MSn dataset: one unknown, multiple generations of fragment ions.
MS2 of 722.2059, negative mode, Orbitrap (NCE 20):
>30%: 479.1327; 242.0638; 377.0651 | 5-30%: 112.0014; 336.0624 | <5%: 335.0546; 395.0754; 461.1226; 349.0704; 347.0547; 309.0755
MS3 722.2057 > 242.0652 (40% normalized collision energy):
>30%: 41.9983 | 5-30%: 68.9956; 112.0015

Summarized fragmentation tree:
C34H35F3NO13- -(C26H24O9)-> C8H11F3NO4-
Question: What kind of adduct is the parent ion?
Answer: [M-H]-
Question: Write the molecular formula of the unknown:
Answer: C34H36F3NO13
Question: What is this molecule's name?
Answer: Valrubicin
Question: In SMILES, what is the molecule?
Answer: O=C1c2c(OC)cccc2C(=O)c2c(O)c3c(c(O)c21)C(OC1CC(NC(=O)C(F)(F)F)C(O)C(C)O1)CC(O)(C(=O)COC(=O)CCCC)C3
